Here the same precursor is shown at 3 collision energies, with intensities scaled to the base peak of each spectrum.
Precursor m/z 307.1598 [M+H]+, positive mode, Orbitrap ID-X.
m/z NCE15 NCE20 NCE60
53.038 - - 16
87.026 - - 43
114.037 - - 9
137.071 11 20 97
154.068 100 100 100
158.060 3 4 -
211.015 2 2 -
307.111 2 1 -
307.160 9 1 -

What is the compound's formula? C15H22N4OS. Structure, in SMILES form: Cc1nc(C(C)(C)NC(=O)c2c(C)nn(C)c2C)sc1C.
